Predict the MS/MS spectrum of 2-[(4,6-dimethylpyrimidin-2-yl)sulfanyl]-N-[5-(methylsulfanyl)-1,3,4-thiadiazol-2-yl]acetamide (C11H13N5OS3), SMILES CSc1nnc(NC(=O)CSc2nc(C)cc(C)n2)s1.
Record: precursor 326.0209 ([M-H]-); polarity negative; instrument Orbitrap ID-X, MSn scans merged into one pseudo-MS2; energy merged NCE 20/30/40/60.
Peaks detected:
147.0675:1000;
66.0097:655;
252.0377:245 = C9H10N5S2-;
105.0459:109 = C6H5N2-;
57.9754:98 = CNS-;
221.0494:89;
139.0334:83 = C6H7N2S-;
326.0202:61 = C11H12N5OS3-;
41.0144:38;
162.9457:35;
126.0184:24
